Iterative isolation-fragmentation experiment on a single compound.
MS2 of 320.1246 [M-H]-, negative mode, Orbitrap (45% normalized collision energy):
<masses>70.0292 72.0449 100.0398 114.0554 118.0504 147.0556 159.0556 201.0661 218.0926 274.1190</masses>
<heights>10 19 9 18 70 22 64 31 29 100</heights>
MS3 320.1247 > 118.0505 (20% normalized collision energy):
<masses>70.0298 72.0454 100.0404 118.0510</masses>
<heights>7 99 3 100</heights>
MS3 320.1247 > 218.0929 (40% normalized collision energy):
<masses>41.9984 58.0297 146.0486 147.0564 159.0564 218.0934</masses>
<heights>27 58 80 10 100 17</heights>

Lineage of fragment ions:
C15H18N3O5- -(C11H10N2O2)-> C4H8NO3-
C15H18N3O5- -(C4H6O3)-> C11H12N3O2-
What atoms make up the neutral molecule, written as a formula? C15H19N3O5
Identify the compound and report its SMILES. CC(O)(CNC(=O)CCCc1ccc2[nH]c(=O)[nH]c2c1)C(=O)O
